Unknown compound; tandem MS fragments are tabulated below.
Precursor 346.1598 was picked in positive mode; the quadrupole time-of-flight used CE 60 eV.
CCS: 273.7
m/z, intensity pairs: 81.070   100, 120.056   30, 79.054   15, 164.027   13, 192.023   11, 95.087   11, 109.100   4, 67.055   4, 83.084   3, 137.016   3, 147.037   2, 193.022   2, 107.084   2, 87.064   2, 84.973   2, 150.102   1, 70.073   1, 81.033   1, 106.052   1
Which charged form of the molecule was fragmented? [M+H]+. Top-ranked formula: C18H23N3O2S. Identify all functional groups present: ester, pyrazole, thiazole. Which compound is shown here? 1,7,7-trimethylbicyclo[2.2.1]heptan-2-yl 2-(1-methyl-1H-pyrazol-4-yl)-1,3-thiazole-4-carboxylate. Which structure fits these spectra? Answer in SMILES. Cn1cc(-c2nc(C(=O)OC3CC4CCC3(C)C4(C)C)cs2)cn1.
